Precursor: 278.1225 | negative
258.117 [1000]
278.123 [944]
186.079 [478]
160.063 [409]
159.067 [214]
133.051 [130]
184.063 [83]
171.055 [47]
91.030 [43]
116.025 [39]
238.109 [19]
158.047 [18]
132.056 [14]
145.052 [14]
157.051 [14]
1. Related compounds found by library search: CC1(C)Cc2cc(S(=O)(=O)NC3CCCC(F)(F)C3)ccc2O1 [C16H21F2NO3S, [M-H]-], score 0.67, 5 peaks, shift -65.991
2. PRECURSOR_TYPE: [M-H]-
3. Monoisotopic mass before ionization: 279.1296
4. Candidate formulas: C13H15F2N5 (+0.8 ppm), C10H16F3N5O (-3.3 ppm), C10H22ClN5S (+4.8 ppm), C7H17F4N5O2 (-7.4 ppm); 13 CHNOPSFCl formulas within 10 ppm
5. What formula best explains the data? C13H15F2N5
6. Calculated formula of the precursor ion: C13H14F2N5-
7. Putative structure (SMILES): Nc1ccc2c(NC3CCC(F)(F)CC3)ncnc2n1
8. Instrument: Bruker timsTOF Pro 2
9. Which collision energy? stepped 20/40/60 eV
10. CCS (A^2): 163.6
